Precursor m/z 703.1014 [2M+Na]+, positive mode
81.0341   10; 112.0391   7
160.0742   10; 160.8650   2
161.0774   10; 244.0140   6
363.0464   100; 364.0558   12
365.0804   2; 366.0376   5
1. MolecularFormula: C14H16N2O4S2
2. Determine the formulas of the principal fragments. 81.0341 C5H5O+
3. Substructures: amide; sulfonamide; pyrrolidine; furan; thiophene
4. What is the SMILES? O=C(NCc1ccoc1)c1sccc1S(=O)(=O)N1CCCC1
5. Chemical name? N-[(furan-3-yl)methyl]-3-(pyrrolidine-1-sulfonyl)thiophene-2-carboxamide
6. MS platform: Bruker timsTOF Pro 2
7. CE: 60 eV
8. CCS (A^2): 250.1
